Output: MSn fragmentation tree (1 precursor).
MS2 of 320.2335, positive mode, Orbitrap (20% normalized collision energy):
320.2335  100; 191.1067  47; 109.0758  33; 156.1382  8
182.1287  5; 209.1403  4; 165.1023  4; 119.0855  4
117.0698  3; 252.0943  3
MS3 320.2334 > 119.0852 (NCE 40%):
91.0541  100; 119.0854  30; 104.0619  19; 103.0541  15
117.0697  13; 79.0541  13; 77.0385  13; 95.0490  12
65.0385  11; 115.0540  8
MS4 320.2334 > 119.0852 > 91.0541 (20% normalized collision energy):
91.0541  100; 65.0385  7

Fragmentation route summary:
C18H30N3O2+ -(C9H19N3O2)-> C9H11+ -(C2H4)-> C7H7+
Q: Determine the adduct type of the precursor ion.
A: [M+H]+
Q: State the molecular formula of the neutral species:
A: C18H29N3O2
Q: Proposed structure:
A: Cc1n[nH]c(C)c1CC(C)C(=O)NC1CCCC12CCOCC2
